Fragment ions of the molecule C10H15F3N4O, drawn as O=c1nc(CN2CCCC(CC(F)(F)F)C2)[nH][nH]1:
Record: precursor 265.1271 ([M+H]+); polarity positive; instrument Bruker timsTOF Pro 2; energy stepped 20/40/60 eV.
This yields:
ms2 <- data.frame(mz = c(73.0458, 97.0457, 98.0364, 117.0520, 137.0583, 180.1006, 265.1283),
  intensity = c(2, 5, 4, 6, 3, 73, 100))
CCS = 155.4
